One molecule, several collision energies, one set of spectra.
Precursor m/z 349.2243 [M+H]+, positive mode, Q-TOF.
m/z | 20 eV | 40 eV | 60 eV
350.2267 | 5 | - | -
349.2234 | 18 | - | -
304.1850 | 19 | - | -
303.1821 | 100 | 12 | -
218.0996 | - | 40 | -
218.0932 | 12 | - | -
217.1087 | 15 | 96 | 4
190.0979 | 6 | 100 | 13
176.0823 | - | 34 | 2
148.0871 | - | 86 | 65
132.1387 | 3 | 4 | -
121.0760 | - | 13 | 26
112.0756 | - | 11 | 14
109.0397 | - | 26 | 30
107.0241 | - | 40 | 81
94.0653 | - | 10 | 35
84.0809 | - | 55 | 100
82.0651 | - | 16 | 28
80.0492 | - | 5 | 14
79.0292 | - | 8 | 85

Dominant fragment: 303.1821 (C16H23N4O2+) at low energy, 84.0809 (C5H10N+) at high energy.
fragments	303.1821 C16H23N4O2+, 218.0932 C11H12N3O2+, 217.1087 C11H13N4O+, 190.0979 C10H12N3O+, 176.0823 C9H10N3O+, 148.0871 C8H10N3+, 121.0760 C7H9N2+, 112.0756 C6H10NO+
formula	C18H28N4O3
smiles	CCOCC(NC(=O)C1CCN(c2oc(C)nc2C#N)CC1)C(C)C
